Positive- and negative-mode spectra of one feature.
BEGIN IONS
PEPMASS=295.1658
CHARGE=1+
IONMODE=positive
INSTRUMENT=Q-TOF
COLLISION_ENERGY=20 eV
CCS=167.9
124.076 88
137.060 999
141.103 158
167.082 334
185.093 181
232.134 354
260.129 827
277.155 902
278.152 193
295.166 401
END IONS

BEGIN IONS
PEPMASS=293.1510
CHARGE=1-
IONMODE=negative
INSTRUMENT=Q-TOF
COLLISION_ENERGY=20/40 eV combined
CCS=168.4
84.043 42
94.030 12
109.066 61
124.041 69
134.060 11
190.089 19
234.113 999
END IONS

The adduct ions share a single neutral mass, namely 294.1585 from 295.1658 as [M+H]+, 294.1583 from 293.1510 as [M-H]-.
1. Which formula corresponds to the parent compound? C15H22N2O4
2. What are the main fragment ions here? from the [M-H]- precursor, 234.113 C13H16NO3-, 124.041 C6H6NO2-, 109.066 C7H9O-
3. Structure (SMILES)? CC(C)c1ccoc1C(=O)N1CCCC(O)(CC(N)=O)C1
